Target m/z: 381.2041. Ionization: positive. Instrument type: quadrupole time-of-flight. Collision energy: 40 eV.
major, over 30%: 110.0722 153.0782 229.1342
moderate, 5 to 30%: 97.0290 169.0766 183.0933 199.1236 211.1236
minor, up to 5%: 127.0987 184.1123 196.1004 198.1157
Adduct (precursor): [M+H]+. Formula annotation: C20H24N6O2. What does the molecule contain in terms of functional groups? amide, benzene ring, pyrazole. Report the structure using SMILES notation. Cc1nc(CCNC(=O)C2CCOC2c2ccnn2-c2ccccc2C)n[nH]1.
